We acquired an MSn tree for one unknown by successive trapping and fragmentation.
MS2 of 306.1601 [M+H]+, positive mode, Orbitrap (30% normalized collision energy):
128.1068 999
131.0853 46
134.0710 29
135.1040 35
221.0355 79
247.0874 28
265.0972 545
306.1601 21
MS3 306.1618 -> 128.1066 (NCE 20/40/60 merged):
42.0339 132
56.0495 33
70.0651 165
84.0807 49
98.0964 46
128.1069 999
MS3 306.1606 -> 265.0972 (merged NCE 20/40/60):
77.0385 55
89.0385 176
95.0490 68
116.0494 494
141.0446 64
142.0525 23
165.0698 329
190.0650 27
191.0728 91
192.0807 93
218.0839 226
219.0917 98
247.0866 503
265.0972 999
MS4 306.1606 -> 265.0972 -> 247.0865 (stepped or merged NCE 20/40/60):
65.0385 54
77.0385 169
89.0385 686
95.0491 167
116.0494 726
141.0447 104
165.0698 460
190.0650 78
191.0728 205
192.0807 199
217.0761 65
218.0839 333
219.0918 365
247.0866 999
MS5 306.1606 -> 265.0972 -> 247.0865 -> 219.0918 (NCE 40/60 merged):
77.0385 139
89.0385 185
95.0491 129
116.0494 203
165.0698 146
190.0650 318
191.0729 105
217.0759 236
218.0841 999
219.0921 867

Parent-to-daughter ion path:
C16H21FN3O2+ -(C9H7FN2O)-> C7H14NO+
C16H21FN3O2+ -(FH8N)-> C16H13N2O2+ -(H2O)-> C16H11N2O+ -(CO)-> C15H11N2+
Proposed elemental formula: C16H20FN3O2
Can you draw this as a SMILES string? Cc1cc(-c2noc(C(C)N3CCOC(C)C3)n2)ccc1F
